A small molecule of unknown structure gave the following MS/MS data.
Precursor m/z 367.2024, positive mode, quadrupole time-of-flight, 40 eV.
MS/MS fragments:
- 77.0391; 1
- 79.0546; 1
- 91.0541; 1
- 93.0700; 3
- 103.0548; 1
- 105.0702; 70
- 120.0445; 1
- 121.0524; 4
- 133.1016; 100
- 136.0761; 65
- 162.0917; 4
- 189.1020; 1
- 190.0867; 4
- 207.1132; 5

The [M+H]+ assignment implies a neutral mass of 367.2024 - 1.0073 = 366.1951 Da.
52 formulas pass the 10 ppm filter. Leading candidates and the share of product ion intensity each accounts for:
C19H27FN2O4 -1.0 ppm, 100%
C22H26N2O3 +2.1 ppm, 100%
C16H27N6O2P +5.0 ppm, 100%
C15H23FN8O2 +6.3 ppm, 100%
C19H30N2O3S -7.1 ppm, 100%
Candidate C22H26N2O3 preferred (+2.1 ppm, RDBE 11); candidates such as C19H27FN2O4 achieve the same coverage only with more heteroatom kinds.
Identify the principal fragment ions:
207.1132 C11H15N2O2+, loss of C11H12O
190.0867 C11H12NO2+, loss of C11H15NO
162.0917 C10H12NO+, loss of C12H15NO2
136.0761 C8H10NO+, loss of C14H17NO2
133.1016 C10H13+, loss of C12H14N2O3
Cleavage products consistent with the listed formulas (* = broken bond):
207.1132 *NC1CCN(c2ccccc2OC)C1=O
190.0867 *C1CCN(c2ccccc2OC)C1=O
136.0761 *CN(*)c1ccccc1OC
133.1016 *C(C)(C)c1ccccc1C
The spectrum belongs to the C22H26N2O3 compound COc1ccccc1N1CCC(NC(=O)C(C)(C)c2ccccc2C)C1=O.
